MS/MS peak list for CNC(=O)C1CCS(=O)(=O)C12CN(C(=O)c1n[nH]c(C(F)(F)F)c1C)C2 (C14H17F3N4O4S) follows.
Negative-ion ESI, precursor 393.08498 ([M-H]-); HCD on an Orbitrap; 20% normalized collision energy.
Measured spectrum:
high at m/z 327.10699; 329.12265; 393.08459.
mid at m/z 149.03305; 192.03891; 204.03883; 301.09164.
low at m/z 323.07550; 328.11499.
